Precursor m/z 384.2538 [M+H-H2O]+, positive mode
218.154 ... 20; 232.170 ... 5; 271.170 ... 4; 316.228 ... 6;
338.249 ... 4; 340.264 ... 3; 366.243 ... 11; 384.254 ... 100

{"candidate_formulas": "C15H37FN5O4P (+0.9 ppm), C24H35NO4 (+1.2 ppm), C19H36ClN5O2 (+3.3 ppm); 18 CHNOPSFCl formulas within 5 ppm", "formula": "C24H35NO4", "precursor_ion": "C24H34NO3+", "fragments": "366.243 C24H32NO2+, 340.264 C23H34NO+, 338.249 C23H32NO+, 316.228 C20H30NO2+, 271.170 C18H23O2+", "neutral_losses": "H2O (water) to 366.243; CO2 (carbon dioxide) to 340.264; CH2O2 (formic acid (or H2O + CO)) to 338.249", "class": "Organoheterocyclic compounds > Isoindoles and derivatives > Isoindolines", "smiles": "CC1=CC2C=C(C)C(C)C3C(CC(C)C)NC(=O)C23OC(=O)C=CCC(O)CC1", "instrument": "Orbitrap ID-X", "collision_energy": "NCE 20%"}
